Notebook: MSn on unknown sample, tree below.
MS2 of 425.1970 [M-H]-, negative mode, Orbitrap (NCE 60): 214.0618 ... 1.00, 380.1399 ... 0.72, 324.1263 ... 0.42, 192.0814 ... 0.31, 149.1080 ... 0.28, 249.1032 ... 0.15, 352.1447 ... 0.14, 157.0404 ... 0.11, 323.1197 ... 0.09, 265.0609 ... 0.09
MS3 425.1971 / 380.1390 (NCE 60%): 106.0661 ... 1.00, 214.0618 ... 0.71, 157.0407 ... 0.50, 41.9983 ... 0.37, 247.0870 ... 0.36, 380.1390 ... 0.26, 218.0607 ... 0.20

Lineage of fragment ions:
C26H25N4O2-, minus C2H7N gives C24H18N3O2-
Question: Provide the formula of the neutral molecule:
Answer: C26H26N4O2
Question: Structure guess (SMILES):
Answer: CNC(=O)c1ccc2c(C(=Nc3cccc(CN(C)C)c3)c3ccccc3)c(O)[nH]c2c1
Question: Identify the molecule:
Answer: MEK inhibitor
